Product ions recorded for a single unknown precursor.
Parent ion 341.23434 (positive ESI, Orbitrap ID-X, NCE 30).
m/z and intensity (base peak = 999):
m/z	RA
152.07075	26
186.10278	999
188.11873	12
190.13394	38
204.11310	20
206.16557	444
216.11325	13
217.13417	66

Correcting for [M+H]+, the parent compound comes out at 341.23434 - 1.0073 = 340.2271 Da.
Formula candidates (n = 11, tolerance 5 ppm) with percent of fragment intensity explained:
C17H29FN4O2 -1.1 ppm, 31%
C20H28N4O +2.2 ppm, 98%
C10H26F2N10O +3.4 ppm, 98%
C12H32N6O3S +4.1 ppm, 63%
Result: C20H28N4O (+2.2 ppm, RDBE 9). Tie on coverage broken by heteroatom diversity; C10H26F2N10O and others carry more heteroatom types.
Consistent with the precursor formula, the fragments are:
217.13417 C13H17N2O+, loss of C7H12N2
186.10278 C11H12N3+, loss of C9H17NO
Our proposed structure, Cc1cc(C)n(-c2ccc(CNC3CCCC34CCOCC4)cn2)n1, matches the formula C20H28N4O.
